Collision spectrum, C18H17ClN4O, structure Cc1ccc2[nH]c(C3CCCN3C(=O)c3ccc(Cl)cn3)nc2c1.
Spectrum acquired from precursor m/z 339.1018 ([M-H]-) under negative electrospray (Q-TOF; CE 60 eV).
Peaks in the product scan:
[131.0606,52] [C8H7N2-];[144.0692,198] [C9H8N2-];[145.0767,166] [C9H9N2-];[155.0609,52] [C10H7N2-];[156.0576,20] [C9H6N3-];[156.0687,26] [C10H8N2-];[168.0695,32] [C11H8N2-];[169.0767,65] [C11H9N2-];[170.0847,232] [C11H10N2-];[171.0929,999] [C11H11N2-];[181.0773,127] [C12H9N2-];[183.0922,40] [C12H11N2-]
CCS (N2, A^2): 178.9
